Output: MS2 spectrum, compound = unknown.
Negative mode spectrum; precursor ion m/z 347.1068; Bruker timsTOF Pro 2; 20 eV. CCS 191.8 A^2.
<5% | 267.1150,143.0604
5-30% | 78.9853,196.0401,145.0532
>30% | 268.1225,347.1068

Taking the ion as [M-H]-, the neutral mass is 347.1068 + 1.0073 = 348.1141 Da.
10 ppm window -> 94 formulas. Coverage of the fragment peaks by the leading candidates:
C17H20N2O4S -0.9 ppm, 100%
C11H21N6O3PS +2.1 ppm, 100%
C10H20N8O2S2 -2.8 ppm, 100%
C16H18FN4O2P -3.1 ppm, 100%
C10H17FN8O3S +3.6 ppm, 100%
Tie-break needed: C17H20N2O4S = C10H20N8O2S2 on fragment coverage. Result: C17H20N2O4S (-0.9 ppm, RDBE 9).
Top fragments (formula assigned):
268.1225 C16H16N2O2-, loss of CH3O2S
267.1150 C16H15N2O2-, loss of CH4O2S
145.0532 C9H7NO-, loss of C8H12NO3S
143.0604 C9H7N2-, loss of C8H12O4S
78.9853 CH3O2S-, loss of C16H16N2O2
Spectrum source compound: Cc1ccc(C(C)NC(=O)c2ccc3c(c2)CCN3S(C)(=O)=O)o1, C17H20N2O4S.
